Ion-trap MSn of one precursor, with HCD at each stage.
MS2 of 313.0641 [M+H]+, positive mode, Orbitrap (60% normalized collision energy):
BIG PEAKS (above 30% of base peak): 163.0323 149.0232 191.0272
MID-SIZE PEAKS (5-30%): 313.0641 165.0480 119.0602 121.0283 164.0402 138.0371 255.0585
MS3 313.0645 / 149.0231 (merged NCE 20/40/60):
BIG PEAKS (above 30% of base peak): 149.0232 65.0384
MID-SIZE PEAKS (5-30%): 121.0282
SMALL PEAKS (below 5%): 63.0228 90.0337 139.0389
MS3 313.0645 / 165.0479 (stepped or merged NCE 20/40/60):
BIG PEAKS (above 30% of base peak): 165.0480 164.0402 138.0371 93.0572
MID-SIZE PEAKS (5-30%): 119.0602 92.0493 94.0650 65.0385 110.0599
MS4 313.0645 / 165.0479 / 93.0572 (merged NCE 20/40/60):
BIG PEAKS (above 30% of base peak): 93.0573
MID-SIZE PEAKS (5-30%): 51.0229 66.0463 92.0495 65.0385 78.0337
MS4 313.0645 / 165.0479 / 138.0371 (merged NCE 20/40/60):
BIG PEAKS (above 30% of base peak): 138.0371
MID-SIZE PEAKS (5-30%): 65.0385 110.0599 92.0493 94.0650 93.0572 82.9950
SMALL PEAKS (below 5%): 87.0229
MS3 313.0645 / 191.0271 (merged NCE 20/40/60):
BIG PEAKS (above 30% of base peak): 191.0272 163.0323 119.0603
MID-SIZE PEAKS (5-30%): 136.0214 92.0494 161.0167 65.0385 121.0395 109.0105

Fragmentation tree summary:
C16H13N2O3S+, minus C8H8N2S gives C8H5O3+
C16H13N2O3S+, minus C8H4O3 gives C8H9N2S+, minus CHN gives C7H8NS+
C16H13N2O3S+, minus C7H6O2 gives C9H7N2OS+
FORMULA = C16H12N2O3S
SMILES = Cc1ccc2c(N)c(C(=O)c3ccc4c(c3)OCO4)sc2n1
